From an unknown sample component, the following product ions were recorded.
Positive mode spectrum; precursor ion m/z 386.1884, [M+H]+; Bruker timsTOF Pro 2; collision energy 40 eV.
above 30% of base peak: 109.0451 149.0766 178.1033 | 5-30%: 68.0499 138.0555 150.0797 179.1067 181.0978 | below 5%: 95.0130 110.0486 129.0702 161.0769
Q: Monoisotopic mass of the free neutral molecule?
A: 385.1802
Q: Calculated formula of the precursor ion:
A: C21H25FN3O3+
Q: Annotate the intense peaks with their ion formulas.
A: 178.1033 C11H13FN+; 149.0766 C10H10F+; 138.0555 C7H8NO2+; 109.0451 C7H6F+; 68.0499 C4H6N+
Q: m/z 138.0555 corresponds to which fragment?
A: C7H8NO2+
Q: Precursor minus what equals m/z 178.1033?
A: C10H12N2O3
Q: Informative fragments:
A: 109.0451 = fluorobenzyl
Q: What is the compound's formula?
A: C21H24FN3O3
Q: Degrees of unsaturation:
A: 11
Q: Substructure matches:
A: amide, tertiary amine, benzene ring, piperazine, pyrrolidine, furan, aryl fluoride
Q: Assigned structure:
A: O=C(CN1CCCC1c1ccc(F)cc1)N1CCN(C(=O)c2ccco2)CC1
